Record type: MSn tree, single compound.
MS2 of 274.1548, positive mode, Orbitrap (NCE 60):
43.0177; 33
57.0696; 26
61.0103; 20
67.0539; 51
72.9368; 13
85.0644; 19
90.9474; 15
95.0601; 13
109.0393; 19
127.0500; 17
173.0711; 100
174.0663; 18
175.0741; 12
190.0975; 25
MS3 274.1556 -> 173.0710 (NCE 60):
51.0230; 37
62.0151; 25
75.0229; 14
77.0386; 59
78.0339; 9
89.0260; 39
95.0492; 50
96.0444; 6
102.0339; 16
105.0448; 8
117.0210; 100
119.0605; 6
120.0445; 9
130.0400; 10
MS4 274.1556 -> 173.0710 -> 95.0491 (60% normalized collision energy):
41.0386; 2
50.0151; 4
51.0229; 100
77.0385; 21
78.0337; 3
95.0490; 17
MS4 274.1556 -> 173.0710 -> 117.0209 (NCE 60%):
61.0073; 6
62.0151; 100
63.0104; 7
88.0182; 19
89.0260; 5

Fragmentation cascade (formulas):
C15H20N3O2+ -(C5H11NO)-> C10H9N2O+
ADDUCT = [M+H]+
FORMULA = C15H19N3O2
SMILES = COc1ccc2nc(NCC3CCCO3)c(C)nc2c1
